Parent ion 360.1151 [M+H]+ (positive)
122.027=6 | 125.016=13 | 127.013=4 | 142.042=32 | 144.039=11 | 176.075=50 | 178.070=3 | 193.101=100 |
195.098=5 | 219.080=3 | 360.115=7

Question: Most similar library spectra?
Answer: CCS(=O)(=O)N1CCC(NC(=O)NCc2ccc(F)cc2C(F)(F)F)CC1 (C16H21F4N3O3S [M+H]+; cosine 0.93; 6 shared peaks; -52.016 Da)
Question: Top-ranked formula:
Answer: C15H22ClN3O3S
Question: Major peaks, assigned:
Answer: 219.080 C8H15N2O3S+; 176.075 C7H14NO2S+; 142.042 C7H9ClN+; 125.016 C7H6Cl+; 122.027 C3H8NO2S+
Question: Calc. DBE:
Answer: 6
Question: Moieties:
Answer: sulfonamide, urea, benzene ring, piperidine, aryl chloride
Question: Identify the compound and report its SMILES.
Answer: CCS(=O)(=O)N1CCC(NC(=O)NCc2ccccc2Cl)CC1
Question: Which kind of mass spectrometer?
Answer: Bruker timsTOF Pro 2
Question: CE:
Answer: 20 eV
Question: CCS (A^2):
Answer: 176.5
